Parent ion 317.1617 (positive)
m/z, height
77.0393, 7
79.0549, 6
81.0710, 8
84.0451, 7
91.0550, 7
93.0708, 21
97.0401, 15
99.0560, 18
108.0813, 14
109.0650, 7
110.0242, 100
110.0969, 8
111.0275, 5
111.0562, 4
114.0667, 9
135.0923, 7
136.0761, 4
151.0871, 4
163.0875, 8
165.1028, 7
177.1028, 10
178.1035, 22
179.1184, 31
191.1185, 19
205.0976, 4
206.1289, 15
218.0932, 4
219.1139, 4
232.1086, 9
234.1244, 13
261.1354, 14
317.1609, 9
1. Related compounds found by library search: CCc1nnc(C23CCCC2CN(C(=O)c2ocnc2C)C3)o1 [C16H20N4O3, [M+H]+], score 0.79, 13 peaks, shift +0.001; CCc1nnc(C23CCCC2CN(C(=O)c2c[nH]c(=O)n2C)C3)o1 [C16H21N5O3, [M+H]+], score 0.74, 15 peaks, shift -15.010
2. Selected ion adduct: [M+H]+
3. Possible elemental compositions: C16H20N4O3 (+2.8 ppm), C11H21ClN8O (+5.5 ppm), C9H17FN10O2 (+7.7 ppm); 36 CHNOPSFCl formulas within 10 ppm
4. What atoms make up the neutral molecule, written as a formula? C16H20N4O3
5. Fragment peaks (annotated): 191.1185 C11H15N2O+; 179.1184 C10H15N2O+; 110.0242 C5H4NO2+; 99.0560 C4H7N2O+; 93.0708 C7H9+
6. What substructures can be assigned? amide; pyrrolidine
7. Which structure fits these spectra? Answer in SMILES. CCc1nnc(C23CCCC2CN(C(=O)c2nocc2C)C3)o1
8. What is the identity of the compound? 2-[(3aR,6aR)-2-(4-methyl-1,2-oxazole-3-carbonyl)-octahydrocyclopenta[c]pyrrol-3a-yl]-5-ethyl-1,3,4-oxadiazole
9. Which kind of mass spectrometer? Bruker timsTOF Pro 2
10. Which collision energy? 40 eV
11. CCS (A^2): 173.4
